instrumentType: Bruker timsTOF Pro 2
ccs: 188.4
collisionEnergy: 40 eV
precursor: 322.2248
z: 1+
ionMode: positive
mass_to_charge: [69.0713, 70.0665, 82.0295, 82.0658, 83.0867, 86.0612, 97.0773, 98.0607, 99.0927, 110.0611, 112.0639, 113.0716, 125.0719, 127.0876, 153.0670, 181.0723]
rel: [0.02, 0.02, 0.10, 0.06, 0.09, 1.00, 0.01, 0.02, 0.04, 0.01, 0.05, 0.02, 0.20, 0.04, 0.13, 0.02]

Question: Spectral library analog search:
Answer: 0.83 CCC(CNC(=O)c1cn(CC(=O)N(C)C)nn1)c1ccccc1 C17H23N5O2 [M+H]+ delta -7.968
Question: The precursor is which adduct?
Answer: [M+H]+
Question: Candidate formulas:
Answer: C13H28FN5O3 (-0.3 ppm), C15H32ClN3O2 (-2.4 ppm), C16H27N5O2 (+3.3 ppm), C13H31N5O2S (-7.2 ppm), C15H31NO6 (+7.4 ppm); 10 CHNOPSFCl formulas within 10 ppm
Question: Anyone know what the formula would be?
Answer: C16H27N5O2
Question: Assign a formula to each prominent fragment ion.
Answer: 86.0612 C4H8NO+; 83.0867 C6H11+; 82.0658 C5H8N+
Question: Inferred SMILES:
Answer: CCCCC(NC(=O)c1cn(CC(=O)N(C)C)nn1)C1CCC1
Question: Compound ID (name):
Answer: N-(1-cyclobutylpentyl)-1-[(dimethylcarbamoyl)methyl]-1H-1,2,3-triazole-4-carboxamide
